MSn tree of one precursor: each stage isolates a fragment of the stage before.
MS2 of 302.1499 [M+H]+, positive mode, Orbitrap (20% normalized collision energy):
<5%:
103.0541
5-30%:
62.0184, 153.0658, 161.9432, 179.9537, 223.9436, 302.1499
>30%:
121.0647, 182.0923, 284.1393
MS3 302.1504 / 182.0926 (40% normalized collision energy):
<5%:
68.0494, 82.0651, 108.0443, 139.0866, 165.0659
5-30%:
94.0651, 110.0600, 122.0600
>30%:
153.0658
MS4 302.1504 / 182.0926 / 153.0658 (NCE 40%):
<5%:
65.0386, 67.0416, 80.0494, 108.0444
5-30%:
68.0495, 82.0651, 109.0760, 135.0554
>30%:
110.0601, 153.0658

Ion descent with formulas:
C16H20N3O3+, minus C8H8O gives C8H12N3O2+, minus CH3N gives C7H9N2O2+
Q: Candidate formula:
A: C16H19N3O3
Q: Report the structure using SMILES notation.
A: O=c1cc(C2CCN(CC(O)c3ccccc3)C2)[nH]c(=O)[nH]1
